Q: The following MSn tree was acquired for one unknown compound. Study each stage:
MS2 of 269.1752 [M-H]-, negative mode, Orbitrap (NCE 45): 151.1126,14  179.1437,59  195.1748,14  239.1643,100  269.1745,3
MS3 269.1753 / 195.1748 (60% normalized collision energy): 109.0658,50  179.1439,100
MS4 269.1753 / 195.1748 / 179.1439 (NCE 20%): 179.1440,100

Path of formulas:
C15H25O4-, minus C2H2O3 gives C13H23O-, minus CH4 gives C12H19O-
- What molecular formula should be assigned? C15H26O4
- Likely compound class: Monoterpenoids
- Please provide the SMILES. CC1CCC2C(C)(C)CC(C)(CO)C2(O)C1C(=O)O
